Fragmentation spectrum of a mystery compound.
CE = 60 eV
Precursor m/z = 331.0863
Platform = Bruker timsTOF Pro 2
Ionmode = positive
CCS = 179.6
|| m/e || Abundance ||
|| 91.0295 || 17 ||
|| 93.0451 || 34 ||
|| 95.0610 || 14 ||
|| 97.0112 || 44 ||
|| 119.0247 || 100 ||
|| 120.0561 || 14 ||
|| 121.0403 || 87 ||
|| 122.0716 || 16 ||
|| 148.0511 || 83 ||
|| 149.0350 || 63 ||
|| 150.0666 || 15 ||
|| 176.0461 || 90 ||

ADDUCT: [M+H]+
NEUTRAL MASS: 330.0787
PRECURSOR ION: C15H15N4O3S+
FRAGMENTS: 176.0461 C8H6N3O2+; 150.0666 C7H8N3O+; 148.0511 C7H6N3O+; 97.0112 C5H5S+
FORMULA: C15H14N4O3S
RDBE: 11
GROUPS: amide, pyridine, thiophene, pyrimidine
SMILES: c12cc(NC(=O)Cc3cccs3)cnc1n(C)c(=O)n(C)c2=O
